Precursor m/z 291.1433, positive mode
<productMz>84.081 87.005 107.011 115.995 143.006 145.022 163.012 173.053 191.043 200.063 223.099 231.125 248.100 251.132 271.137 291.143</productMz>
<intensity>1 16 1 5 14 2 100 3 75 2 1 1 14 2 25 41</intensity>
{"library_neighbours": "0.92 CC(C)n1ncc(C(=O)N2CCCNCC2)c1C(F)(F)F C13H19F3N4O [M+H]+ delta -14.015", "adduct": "[M+H]+", "neutral_mass": "290.1354", "formula": "C12H17F3N4O", "fragments": "271.137 C12H17F2N4O+; 191.043 C7H6F3N2O+; 163.012 C5H2F3N2O+", "rdbe": "5", "smiles": "CCn1ncc(C(=O)N2CCCNCC2)c1C(F)(F)F", "instrument": "Bruker timsTOF Pro 2", "collision_energy": "stepped 20/40/60 eV", "ccs": "163.8"}
